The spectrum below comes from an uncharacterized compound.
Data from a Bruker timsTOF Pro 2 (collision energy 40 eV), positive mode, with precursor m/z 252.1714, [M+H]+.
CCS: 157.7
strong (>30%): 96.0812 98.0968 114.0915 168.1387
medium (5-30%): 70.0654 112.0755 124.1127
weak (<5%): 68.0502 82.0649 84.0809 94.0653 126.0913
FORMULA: C13H21N3O2
NAME: 3-{1-[2-(cyclopropylmethoxy)ethyl]pyrrolidin-2-yl}-5-methyl-1,2,4-oxadiazole
SMILES: C1CCN(CCOCC2CC2)C1c1noc(C)n1
